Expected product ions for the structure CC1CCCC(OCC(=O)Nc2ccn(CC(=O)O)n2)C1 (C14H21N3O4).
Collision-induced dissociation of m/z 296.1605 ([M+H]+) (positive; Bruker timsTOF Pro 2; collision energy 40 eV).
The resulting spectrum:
96.0562 | 100 <C4H6N3+>; 152.0461 | 85 <C6H6N3O2+>; 154.0618 | 72 <C6H8N3O2+>; 182.0564 | 65 <C7H8N3O3+>; 136.0509 | 50 <C6H6N3O+>; 142.0615 | 45 <C5H8N3O2+>; 108.0561 | 28 <C5H6N3+>; 81.0458 | 16 <C4H5N2+>
